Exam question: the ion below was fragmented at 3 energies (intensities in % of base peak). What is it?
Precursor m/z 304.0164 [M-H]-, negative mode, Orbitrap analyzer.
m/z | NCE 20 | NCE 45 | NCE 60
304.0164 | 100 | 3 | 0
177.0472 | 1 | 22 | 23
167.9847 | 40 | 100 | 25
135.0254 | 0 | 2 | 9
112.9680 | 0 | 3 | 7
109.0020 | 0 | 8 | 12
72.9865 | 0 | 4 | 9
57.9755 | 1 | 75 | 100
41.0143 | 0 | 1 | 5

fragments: 167.9847 C3HF3N3S-
formula: C11H7F4N3OS
smiles: O=C(Cc1ccc(F)cc1)Nc1nnc(C(F)(F)F)s1
